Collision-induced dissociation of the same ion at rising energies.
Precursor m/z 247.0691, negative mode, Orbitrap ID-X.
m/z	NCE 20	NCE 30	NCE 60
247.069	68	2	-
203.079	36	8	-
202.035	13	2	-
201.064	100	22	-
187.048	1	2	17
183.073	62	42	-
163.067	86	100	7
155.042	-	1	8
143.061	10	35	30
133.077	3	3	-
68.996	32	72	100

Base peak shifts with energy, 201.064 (C9H8F3N2-) first, then 68.996 (CF3-) at the top of the ramp.
How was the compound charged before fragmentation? [M-H]-. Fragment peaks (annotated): 203.079 C9H10F3N2-; 202.035 C8H5F3N2O-; 201.064 C9H8F3N2-; 187.048 C8H6F3N2-; 183.073 C9H9F2N2-; 163.067 C9H8FN2-; 143.061 C9H7N2-; 68.996 CF3-. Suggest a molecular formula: C10H11F3N2O2. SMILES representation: O=C(O)Cn1nc(C(F)(F)F)c2c1CCCC2.
